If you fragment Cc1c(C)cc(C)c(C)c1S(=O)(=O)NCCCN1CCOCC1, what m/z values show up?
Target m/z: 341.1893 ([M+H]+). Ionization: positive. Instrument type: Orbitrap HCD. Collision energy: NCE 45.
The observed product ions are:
strong (>30%): 133.1010 [C10H13+] 151.1117 100.0754 [C5H10NO+] 341.1905 [C17H29N2O3S+]
medium (5-30%): 141.0697 128.1067 [C7H14NO+] 161.1072 105.0696 91.0539 156.1019 113.1071 [C6H13N2+] 141.1021 [C7H13N2O+]
weak (<5%): 254.1220 114.0910 [C6H12NO+] 197.0636 [C10H13O2S+] 127.0992 [C7H13NO+]
